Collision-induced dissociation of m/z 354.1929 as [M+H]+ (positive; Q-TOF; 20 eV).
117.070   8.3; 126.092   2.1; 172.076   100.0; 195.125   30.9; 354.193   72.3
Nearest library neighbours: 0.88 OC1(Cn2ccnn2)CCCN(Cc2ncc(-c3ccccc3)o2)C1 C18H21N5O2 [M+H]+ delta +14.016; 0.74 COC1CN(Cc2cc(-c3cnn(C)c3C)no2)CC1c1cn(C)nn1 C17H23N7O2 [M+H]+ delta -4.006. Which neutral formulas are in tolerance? C19H23N5O2 (+1.3 ppm), C15H28FNO7 (+1.8 ppm), C12H28FN7S2 (+7.0 ppm); 34 CHNOPSFCl formulas within 10 ppm. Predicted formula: C19H23N5O2. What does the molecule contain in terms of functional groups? methoxy; tertiary amine; benzene ring; pyrrolidine. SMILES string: COC1CN(Cc2ncc(-c3ccc(C)cc3)o2)CC1c1cn(C)nn1. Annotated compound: 4-[(3S,4S)-4-methoxy-1-{[5-(4-methylphenyl)-1,3-oxazol-2-yl]methyl}pyrrolidin-3-yl]-1-methyl-1H-1,2,3-triazole.
